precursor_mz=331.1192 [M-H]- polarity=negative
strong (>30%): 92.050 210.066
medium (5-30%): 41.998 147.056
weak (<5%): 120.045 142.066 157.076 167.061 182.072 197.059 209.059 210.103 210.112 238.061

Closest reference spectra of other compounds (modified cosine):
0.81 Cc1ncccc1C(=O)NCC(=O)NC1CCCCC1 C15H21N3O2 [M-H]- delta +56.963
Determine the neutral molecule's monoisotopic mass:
332.1273
From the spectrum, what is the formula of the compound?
C19H16N4O2
Product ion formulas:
210.066 C12H8N3O-; 92.050 C6H6N-; 41.998 CNO-
Signature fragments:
41.998 = cyanate
Candidate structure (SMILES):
c1ccc(NC(=O)Cn2[nH]c3c(cnc4ccc(C)cc43)c2=O)cc1
Common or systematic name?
2-{8-METHYL-3-OXO-2H,3H,5H-PYRAZOLO[4,3-C]QUINOLIN-2-YL}-N-PHENYLACETAMIDE
Which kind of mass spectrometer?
Orbitrap ID-X
Energy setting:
60% (normalized)
